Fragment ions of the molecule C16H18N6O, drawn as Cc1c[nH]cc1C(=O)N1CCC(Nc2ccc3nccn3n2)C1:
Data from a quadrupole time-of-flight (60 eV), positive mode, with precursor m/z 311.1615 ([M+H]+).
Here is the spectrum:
78.0343; 10 (C5H4N+) | 80.0503; 15 (C5H6N+) | 94.0407; 11 | 108.0451; 100 (C6H6NO+) | 120.0566; 43 (C6H6N3+) | 135.0675; 88 (C6H7N4+) | 161.0844; 13 (C8H9N4+) | 175.0989; 12 (C9H11N4+)
